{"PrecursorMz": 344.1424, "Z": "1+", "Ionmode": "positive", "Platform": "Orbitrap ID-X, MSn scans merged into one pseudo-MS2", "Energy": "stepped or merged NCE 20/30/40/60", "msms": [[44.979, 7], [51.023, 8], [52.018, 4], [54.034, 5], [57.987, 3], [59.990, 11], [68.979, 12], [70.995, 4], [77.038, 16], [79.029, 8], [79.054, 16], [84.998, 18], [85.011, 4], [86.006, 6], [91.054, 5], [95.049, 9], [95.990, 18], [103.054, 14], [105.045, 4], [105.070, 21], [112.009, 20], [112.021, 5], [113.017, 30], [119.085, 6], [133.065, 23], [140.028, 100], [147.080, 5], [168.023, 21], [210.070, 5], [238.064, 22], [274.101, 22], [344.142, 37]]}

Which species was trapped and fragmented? [M+H]+
Formulas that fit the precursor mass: C18H21N3O2S (-0.9 ppm), C10H23ClFN7OS (-1.8 ppm), C19H22NO3P (+4.1 ppm); 27 CHNOPSFCl formulas within 5 ppm
Neutral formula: C18H21N3O2S
Proposed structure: Cc1cc(C)ccc1C(=O)CSc1ccc(NC(=O)C(C)C)nn1
